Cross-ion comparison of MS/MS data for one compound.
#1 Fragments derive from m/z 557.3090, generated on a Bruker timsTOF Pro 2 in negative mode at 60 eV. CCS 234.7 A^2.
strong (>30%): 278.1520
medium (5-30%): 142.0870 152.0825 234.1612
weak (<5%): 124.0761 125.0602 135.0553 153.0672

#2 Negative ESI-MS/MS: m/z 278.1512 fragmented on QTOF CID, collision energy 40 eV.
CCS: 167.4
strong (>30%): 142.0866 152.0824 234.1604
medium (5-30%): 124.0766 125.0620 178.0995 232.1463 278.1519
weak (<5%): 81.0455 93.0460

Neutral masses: 279.1581 from 557.3090 as [2M-H]-, 279.1585 from 278.1512 as [M-H]-.
formula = C14H21N3O3
fragments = from the [M-H]- precursor, 234.1604 C13H20N3O-; 178.0995 C9H12N3O-; 152.0824 C7H10N3O-; 142.0866 C7H12NO2-; 124.0766 C7H10NO-
smiles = C(Cc1ccn(C)n1)C(=O)NC1CCC(C(=O)O)CC1
